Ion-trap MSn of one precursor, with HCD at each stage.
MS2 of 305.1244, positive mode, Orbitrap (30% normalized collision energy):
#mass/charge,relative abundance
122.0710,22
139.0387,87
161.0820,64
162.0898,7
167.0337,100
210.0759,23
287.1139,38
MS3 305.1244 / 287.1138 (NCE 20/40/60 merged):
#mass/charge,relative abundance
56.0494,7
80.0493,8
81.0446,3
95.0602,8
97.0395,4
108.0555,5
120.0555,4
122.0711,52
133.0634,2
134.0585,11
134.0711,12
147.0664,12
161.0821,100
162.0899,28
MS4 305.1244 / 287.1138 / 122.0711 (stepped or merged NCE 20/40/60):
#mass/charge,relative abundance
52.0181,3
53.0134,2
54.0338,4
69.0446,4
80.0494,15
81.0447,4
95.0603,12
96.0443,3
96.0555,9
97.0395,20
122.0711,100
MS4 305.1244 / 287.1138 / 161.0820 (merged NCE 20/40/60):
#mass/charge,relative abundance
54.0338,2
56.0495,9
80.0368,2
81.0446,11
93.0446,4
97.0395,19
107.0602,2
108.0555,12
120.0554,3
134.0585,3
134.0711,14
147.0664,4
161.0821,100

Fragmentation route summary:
C14H17N4O4+, minus H2O gives C14H15N4O3+, minus C8H7NO3 gives C6H8N3+
C14H17N4O4+, minus H2O gives C14H15N4O3+, minus C6H6O3 gives C8H9N4+
{"adduct": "[M+H]+", "formula": "C14H16N4O4", "smiles": "Cc1cc(=O)c(OCC(=O)NCCNc2ncccn2)co1"}
